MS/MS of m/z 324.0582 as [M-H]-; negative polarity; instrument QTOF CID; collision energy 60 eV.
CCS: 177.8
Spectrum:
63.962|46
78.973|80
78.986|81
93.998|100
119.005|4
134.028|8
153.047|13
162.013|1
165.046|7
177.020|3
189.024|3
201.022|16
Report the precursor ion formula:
C14H15ClN3O2S-
Which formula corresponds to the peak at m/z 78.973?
HNO2S-
Which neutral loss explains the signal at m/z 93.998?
C13H11ClN2
Molecular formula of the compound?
C14H16ClN3O2S
Equivalents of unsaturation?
8
Functional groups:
aniline nitrogen, sulfonamide, benzene ring, pyridine, pyrrolidine, aryl chloride
Which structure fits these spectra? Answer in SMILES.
CS(=O)(=O)NC1CCN(c2ccnc3ccc(Cl)cc23)C1
